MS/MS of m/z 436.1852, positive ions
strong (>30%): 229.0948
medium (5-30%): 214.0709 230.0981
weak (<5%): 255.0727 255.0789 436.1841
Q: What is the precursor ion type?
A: [M+Na]+
Q: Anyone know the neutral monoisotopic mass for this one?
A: 413.1951
Q: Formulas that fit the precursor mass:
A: C22H27N3O5 (+2.2 ppm), C17H36ClN3O2S2 (+5.4 ppm), C13H26F3N9OS (+6.5 ppm), C19H37Cl2NO2S (+9.1 ppm), C25H29ClFNO (+9.2 ppm); 98 CHNOPSFCl formulas within 10 ppm
Q: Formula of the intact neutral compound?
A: C22H27N3O5
Q: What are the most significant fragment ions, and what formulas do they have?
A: 229.0948 C11H14N2NaO2+
Q: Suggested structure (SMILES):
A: CCCc1c(C(=O)Nc2ccc(OC)c(N3CCCC3=O)c2)[nH]c(C)c1C(=O)OC
Q: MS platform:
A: Bruker timsTOF Pro 2
Q: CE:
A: 40 eV
Q: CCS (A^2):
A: 213.3
